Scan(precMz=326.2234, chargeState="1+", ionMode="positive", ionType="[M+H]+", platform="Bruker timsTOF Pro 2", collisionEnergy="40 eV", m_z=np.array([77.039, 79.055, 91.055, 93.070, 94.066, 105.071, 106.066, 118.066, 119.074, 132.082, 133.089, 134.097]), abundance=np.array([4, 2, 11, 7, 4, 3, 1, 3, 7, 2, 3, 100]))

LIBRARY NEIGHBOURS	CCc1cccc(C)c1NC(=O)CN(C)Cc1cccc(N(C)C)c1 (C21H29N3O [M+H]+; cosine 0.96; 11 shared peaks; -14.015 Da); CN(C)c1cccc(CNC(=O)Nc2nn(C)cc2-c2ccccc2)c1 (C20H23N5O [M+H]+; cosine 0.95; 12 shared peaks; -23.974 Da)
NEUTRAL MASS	325.2154
CANDIDATE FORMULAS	C20H27N3O (+2.2 ppm), C12H31N5O3S (+4.2 ppm), C17H31N3OS (-8.2 ppm); 16 CHNOPSFCl formulas within 10 ppm
FORMULA	C20H27N3O
DIAGNOSTIC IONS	91.055 = benzyl/tropylium, 77.039 = phenyl
SMILES	c1(NC(=O)CN(C)Cc2cccc(N(C)C)c2)ccc(C)cc1C
NAME	2-({[3-(dimethylamino)phenyl]methyl}(methyl)amino)-N-(2,4-dimethylphenyl)acetamide
